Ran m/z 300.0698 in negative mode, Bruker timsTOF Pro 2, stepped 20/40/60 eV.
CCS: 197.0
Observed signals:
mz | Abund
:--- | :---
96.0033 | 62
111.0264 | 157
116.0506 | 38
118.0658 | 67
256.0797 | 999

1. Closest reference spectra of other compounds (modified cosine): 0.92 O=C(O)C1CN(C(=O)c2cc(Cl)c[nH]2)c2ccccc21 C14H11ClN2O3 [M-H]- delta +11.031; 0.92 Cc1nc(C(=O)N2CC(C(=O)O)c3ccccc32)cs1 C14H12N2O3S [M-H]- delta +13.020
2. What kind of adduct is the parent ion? [M-H]-
3. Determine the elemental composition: C16H15NO3S
4. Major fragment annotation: 256.0797 C15H14NOS-, 118.0658 C8H8N-, 111.0264 C6H7S-
5. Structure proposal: O=C(O)C1CN(C(=O)CCc2ccsc2)c2ccccc21
